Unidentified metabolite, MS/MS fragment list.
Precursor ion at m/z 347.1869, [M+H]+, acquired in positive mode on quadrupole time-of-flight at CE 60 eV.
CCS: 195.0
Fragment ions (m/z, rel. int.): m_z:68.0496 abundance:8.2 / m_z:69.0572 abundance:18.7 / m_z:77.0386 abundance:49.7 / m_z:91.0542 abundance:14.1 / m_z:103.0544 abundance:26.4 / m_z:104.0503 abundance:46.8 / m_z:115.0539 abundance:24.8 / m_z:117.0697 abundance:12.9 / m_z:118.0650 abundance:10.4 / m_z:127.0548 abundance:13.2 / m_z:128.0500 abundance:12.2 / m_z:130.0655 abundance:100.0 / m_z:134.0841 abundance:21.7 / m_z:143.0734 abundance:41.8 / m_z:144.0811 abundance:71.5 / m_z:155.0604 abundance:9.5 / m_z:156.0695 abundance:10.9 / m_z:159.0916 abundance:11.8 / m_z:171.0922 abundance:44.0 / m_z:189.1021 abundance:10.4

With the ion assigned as [M+H]+, the free molecule has mass 347.1869 - 1.0073 = 346.1796.
Formula: C21H22N4O, +0.8 ppm, RDBE 13 (one of 46 candidates at 10 ppm).
Which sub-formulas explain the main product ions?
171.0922 C11H11N2+, loss of C10H12N2O
144.0811 C10H10N+, loss of C11H13N3O
143.0734 C10H9N+, loss of C11H14N3O
134.0841 C8H10N2+, loss of C13H13N2O
130.0655 C9H8N+, loss of C12H15N3O
115.0539 C9H7+, loss of C12H16N4O
104.0503 C7H6N+, loss of C14H17N3O
103.0544 C8H7+, loss of C13H16N4O
77.0386 C6H5+, loss of C15H18N4O; phenyl
Proposed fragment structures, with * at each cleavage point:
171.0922 *Cc1cn(-c2ccccc2)nc1C
77.0386 *c1ccccc1
It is 7-{[(3-methyl-1-phenyl-1H-pyrazol-4-yl)methyl]amino}-2,3,4,5-tetrahydro-1H-1-benzazepin-2-one, C21H22N4O; SMILES string Cc1nn(-c2ccccc2)cc1CNc1ccc2c(c1)CCCC(=O)N2.
